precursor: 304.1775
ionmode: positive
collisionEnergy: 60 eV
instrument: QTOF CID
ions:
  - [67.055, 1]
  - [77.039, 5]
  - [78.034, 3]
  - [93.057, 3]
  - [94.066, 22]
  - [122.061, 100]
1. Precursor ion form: [M+H]+
2. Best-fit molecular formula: C15H21N5O2
3. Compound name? 1-(1,5-dimethyl-1H-pyrrole-2-carbonyl)-3-[(1H-1,2,3-triazol-1-yl)methyl]piperidin-3-ol
4. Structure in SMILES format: Cc1ccc(C(=O)N2CCCC(O)(Cn3ccnn3)C2)n1C
